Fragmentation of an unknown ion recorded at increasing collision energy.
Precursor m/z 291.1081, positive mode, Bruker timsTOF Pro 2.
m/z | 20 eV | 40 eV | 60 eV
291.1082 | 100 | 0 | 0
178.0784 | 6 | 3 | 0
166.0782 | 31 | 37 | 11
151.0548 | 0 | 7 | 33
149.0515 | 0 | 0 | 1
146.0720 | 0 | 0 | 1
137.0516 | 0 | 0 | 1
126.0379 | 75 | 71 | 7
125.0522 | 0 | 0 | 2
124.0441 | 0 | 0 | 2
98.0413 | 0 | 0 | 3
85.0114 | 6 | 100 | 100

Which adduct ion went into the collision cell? [M+H]+
Neutral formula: C14H15FN4S
What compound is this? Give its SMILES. c1(F)cccc2nc(NCc3nc(C)sc3C)n(C)c12
